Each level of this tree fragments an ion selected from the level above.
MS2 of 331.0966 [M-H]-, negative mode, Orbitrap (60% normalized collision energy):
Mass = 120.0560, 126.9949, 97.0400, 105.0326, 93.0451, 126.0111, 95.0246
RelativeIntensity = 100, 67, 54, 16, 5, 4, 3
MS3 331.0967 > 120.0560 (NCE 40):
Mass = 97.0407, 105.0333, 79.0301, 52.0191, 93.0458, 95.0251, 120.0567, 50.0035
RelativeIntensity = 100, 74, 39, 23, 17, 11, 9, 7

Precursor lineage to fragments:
C16H16ClN4O2- -(C10H10ClNO2)-> C6H6N3-
1. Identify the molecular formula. C16H17ClN4O2
2. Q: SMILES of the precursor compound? Cc1cc2n(CCNC(=O)COc3ccc(Cl)cc3)ccn2n1
